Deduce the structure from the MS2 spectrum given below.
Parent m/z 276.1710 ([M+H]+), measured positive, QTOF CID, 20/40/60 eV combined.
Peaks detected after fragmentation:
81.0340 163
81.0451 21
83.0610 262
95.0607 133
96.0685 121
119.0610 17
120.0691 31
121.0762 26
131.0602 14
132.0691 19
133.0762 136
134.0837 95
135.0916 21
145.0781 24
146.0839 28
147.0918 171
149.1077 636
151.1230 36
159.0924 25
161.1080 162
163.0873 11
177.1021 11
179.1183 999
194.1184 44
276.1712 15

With [M+H]+ as the ion type, we get M = 276.1710 - 1.0073 = 275.1637.
Got 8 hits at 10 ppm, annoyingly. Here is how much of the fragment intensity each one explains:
C8H21N9S -1.2 ppm, 55%
C15H21N3O2 +1.3 ppm, 99%
C10H22ClN7 +4.4 ppm, 51%
C8H18FN9O +6.9 ppm, 93%
Fragment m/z 194.1184 (C11H16NO2+) is derivable from C15H21N3O2 only; C8H18FN9O lacks the atoms for it.
Best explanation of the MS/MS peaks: C15H21N3O2 (+1.3 ppm, RDBE 7).
Breaking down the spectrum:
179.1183 C10H15N2O+, loss of C5H7NO
161.1080 C10H13N2+, loss of C5H9NO2
149.1077 C9H13N2+, loss of C6H9NO2
147.0918 C9H11N2+, loss of C6H11NO2
133.0762 C8H9N2+, loss of C7H13NO2
96.0685 C5H8N2+, loss of C10H14NO2
95.0607 C5H7N2+, loss of C10H15NO2
83.0610 C4H7N2+, loss of C11H15NO2
81.0340 C5H5O+, loss of C10H17N3O
Assign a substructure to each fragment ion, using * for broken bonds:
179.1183 *C(c1nccn1C)C1CCOCC1
96.0685 *C(*)c1nccn1C
95.0607 *C(*)c1nccn1C
83.0610 *c1nccn1C
ID: Cn1ccnc1C(NCc1ccco1)C1CCOCC1  FORMULA: C15H21N3O2
